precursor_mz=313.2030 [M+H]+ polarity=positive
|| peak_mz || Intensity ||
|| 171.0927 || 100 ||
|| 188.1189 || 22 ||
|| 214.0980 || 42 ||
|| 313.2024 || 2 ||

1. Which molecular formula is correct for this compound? C18H24N4O
2. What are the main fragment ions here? 214.0980 C12H12N3O+; 188.1189 C11H14N3+; 171.0927 C11H11N2+
3. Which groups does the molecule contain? urea, benzene ring, imidazole
4. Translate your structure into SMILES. C1CCC(NC(=O)NC(c2ccccc2)c2nccn2C)CC1
5. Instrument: Bruker timsTOF Pro 2
6. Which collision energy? 20 eV
7. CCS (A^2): 180.3
